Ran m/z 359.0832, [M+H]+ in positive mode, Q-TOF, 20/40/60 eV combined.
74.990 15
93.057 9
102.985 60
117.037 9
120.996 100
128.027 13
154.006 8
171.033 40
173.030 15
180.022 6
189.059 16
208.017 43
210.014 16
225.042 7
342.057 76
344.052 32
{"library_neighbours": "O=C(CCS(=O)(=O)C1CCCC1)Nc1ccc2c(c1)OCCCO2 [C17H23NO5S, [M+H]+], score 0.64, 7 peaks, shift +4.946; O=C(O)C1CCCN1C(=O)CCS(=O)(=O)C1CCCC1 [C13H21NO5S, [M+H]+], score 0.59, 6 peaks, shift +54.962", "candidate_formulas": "C22H15O3P (+0.1 ppm), C15H19ClN2O4S (+1.4 ppm), C21H14ClF3 (+6.5 ppm), C16H14N4O4S (+6.6 ppm); 137 CHNOPSFCl formulas within 10 ppm", "formula": "C15H19ClN2O4S", "fragments": "342.057 C15H17ClNO4S+; 208.017 C10H7ClNO2+; 189.059 C8H13O3S+; 171.033 C7H8ClN2O+; 128.027 C6H7ClN+; 120.996 C3H5O3S+; 102.985 C3H3O2S+; 74.990 C2H3OS+", "neutral_losses": "H3N (ammonia) to 342.057", "smiles": "O=C(N)c1cc(NC(=O)CCS(=O)(=O)C2CCCC2)ccc1Cl", "name": "2-chloro-5-[3-(cyclopentanesulfonyl)propanamido]benzamide"}
